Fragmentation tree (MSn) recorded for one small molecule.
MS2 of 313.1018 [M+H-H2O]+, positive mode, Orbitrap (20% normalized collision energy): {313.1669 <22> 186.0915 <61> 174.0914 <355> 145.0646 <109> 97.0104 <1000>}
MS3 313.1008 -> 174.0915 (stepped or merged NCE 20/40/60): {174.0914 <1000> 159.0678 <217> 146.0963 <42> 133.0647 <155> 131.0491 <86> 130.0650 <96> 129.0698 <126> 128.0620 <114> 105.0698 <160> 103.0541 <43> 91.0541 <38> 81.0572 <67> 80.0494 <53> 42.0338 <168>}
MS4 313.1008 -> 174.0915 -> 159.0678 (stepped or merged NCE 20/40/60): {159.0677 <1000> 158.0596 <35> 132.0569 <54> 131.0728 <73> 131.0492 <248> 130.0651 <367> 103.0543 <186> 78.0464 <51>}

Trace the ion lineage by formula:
C17H17N2O2S+ -(C6H5NOS)-> C11H12NO+ -(CH3)-> C10H9NO+
Formula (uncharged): C17H18N2O3S. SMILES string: CC(O)(CNC(=O)NCc1cccs1)c1cc2ccccc2o1.
